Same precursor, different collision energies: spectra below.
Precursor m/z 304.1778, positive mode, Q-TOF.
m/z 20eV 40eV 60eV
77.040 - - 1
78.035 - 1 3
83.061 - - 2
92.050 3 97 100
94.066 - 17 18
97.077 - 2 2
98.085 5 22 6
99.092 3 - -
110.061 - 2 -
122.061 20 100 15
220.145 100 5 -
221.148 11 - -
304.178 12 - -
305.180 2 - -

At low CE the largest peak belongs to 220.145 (C12H18N3O+); by high CE, 92.050 (C6H6N+) is largest.
Adduct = [M+H]+
Fragments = 220.145 C12H18N3O+; 122.061 C7H8NO+; 98.085 C5H10N2+; 94.066 C6H8N+; 92.050 C6H6N+
Formula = C15H21N5O2
Smiles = COc1ncccc1CN1CCN(C)C(c2nc(C)no2)C1
